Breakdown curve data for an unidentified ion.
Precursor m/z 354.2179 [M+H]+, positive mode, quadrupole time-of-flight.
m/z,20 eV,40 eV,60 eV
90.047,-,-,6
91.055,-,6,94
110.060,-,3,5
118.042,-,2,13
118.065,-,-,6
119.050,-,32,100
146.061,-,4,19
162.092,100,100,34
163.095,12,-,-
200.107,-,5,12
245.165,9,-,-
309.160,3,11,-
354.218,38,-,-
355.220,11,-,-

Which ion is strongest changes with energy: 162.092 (C10H12NO+) at the low end, 119.050 (C8H7O+) at the high end.
Assigned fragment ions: 309.160 C19H21N2O2+, 200.107 C13H14NO+, 162.092 C10H12NO+, 146.061 C9H8NO+, 119.050 C8H7O+, 91.055 C7H7+
Elemental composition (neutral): C21H27N3O2
Elucidated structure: Cc1cnccc1OC1CCN(C(=O)c2ccccc2CN(C)C)CC1
